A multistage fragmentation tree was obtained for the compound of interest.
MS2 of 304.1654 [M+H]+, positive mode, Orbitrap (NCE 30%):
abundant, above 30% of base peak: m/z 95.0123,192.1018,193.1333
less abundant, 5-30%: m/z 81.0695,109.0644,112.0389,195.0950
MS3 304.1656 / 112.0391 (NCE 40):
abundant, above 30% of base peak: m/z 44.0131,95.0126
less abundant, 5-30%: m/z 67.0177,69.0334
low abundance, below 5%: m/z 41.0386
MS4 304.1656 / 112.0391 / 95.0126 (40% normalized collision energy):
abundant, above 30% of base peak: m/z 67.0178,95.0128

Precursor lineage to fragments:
C16H22N3O3+, minus C11H16N2O gives C5H6NO2+, minus H3N gives C5H3O2+
Which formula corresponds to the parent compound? C16H21N3O3. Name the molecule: N-{1-[3-(PROPAN-2-YL)-1,2,4-OXADIAZOL-5-YL]CYCLOHEXYL}FURAN-3-CARBOXAMIDE. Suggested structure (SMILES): CC(C)c1noc(C2(NC(=O)c3ccoc3)CCCCC2)n1.
